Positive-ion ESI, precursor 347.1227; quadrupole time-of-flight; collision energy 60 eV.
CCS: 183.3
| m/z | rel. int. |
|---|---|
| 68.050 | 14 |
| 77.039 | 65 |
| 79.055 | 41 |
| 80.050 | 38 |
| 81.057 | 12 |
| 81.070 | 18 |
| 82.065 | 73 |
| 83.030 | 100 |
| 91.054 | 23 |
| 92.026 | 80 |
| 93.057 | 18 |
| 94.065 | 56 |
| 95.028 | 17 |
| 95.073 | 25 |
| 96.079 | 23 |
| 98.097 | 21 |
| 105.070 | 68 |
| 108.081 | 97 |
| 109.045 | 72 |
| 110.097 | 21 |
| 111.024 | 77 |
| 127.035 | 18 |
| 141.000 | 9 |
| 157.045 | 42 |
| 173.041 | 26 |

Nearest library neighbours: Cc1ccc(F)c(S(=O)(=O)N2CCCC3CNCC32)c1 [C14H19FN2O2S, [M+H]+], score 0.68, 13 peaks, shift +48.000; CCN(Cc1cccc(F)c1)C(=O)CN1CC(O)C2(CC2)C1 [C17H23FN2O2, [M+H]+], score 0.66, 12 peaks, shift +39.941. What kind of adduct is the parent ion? [M+H]+. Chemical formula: C15H20F2N2O3S. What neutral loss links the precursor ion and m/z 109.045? C8H15FN2O3S. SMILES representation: c1(S(=O)(=O)NC2CC23CCNCC3)ccc(OCC(F)F)cc1.
